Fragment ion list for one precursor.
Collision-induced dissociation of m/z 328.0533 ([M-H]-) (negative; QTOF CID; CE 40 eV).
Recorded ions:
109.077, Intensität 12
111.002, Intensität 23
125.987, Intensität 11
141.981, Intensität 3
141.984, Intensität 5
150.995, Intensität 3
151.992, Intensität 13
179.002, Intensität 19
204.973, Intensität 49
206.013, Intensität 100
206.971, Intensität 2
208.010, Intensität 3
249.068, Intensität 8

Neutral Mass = 329.0601
Precursor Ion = C13H15ClN3O3S-
Fragments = 204.973 C7H6ClO3S-, 109.077 C6H9N2-
Formula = C13H16ClN3O3S
Rdbe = 7
Groups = methoxy; aniline nitrogen; sulfonamide; benzene ring; pyrazole; aryl chloride
Smiles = c1(NS(=O)(=O)c2ccc(OC)c(Cl)c2)ccn(C(C)C)n1
Name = 3-chloro-4-methoxy-N-[1-(propan-2-yl)-1H-pyrazol-3-yl]benzene-1-sulfonamide
